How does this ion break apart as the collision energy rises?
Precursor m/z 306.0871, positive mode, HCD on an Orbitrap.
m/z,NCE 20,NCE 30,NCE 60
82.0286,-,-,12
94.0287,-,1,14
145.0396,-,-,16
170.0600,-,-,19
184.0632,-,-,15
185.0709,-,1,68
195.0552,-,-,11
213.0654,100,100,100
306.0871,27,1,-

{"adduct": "[M+H]+", "fragments": "213.0654 C12H9N2O2+, 195.0552 C12H7N2O+, 185.0709 C11H9N2O+, 184.0632 C11H8N2O+, 145.0396 C8H5N2O+, 94.0287 C5H4NO+", "formula": "C17H11N3O3", "smiles": "O=c1c2ccccc2nc(-c2ccco2)n1N=Cc1ccco1"}
